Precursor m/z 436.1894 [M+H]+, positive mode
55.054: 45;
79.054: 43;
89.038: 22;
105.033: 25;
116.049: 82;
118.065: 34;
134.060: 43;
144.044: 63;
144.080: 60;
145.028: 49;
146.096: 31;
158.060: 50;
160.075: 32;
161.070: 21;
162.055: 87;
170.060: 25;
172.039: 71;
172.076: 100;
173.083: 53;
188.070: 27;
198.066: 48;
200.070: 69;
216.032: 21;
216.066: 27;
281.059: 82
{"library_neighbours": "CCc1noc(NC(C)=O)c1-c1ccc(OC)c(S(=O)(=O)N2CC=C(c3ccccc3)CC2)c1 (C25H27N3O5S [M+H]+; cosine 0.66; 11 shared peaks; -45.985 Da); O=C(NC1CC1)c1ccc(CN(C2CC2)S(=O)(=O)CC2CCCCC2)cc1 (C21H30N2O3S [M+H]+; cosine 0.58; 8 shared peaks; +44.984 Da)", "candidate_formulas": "C19H31FNO7P (-0.2 ppm), C21H29N3O5S (-1.5 ppm), C15H28F3N3O8 (-1.7 ppm); 78 CHNOPSFCl formulas within 5 ppm", "formula": "C21H29N3O5S", "precursor_ion": "C21H30N3O5S+", "fragments": "281.059 C12H13N2O4S+; 173.083 C11H11NO+; 172.076 C11H10NO+", "smiles": "N(C1CCCCCC1)S(=O)(=O)c1cc(-c2c(CC)noc2NC(C)=O)ccc1OC", "name": "N-{4-[3-(CYCLOHEPTYLSULFAMOYL)-4-METHOXYPHENYL]-3-ETHYL-1,2-OXAZOL-5-YL}ACETAMIDE", "instrument": "Orbitrap ID-X", "collision_energy": "NCE 60%"}
